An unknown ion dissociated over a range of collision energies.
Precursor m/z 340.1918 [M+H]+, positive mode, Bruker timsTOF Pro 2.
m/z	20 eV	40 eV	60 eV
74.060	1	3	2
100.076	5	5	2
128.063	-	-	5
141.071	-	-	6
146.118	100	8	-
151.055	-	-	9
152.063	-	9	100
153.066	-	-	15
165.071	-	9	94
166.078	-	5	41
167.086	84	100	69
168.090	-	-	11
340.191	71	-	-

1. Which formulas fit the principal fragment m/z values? 167.086 C13H11+, 165.071 C13H9+, 146.118 C7H16NO2+
2. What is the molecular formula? C21H25NO3
3. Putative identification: 1-[2-(ethoxymethyl)morpholin-4-yl]-2,2-diphenylethan-1-one
4. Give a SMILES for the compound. c1(C(C(=O)N2CCOC(COCC)C2)c2ccccc2)ccccc1
